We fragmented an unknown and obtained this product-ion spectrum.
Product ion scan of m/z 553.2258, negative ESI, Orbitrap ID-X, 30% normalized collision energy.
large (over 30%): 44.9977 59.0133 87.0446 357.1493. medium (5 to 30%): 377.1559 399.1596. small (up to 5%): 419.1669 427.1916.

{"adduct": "[M+HCOO]-", "formula": "C27H34F2O7", "class": "Lipids and lipid-like molecules > Steroids and steroid derivatives > Pregnane steroids", "smiles": "CCCC(=O)OC1(C(=O)COC(C)=O)CCC2C3CC(F)C4=CC(=O)C=CC4(C)C3(F)C(O)CC21C", "name": "difluprednate"}
